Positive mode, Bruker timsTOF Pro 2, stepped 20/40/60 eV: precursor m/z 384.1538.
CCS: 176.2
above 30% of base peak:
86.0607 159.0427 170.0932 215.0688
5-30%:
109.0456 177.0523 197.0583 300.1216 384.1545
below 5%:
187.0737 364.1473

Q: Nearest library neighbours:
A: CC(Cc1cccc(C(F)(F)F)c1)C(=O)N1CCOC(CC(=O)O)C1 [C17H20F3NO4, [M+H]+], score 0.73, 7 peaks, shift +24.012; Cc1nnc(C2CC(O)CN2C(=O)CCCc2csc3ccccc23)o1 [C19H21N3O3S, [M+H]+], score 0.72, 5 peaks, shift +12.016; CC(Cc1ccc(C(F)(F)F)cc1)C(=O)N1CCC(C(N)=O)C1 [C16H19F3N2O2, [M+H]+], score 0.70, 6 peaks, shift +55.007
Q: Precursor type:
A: [M+H]+
Q: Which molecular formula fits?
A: C18H20F3N3O3
Q: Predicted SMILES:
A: Cc1noc(C2COCCN2C(=O)CCCc2cccc(C(F)(F)F)c2)n1
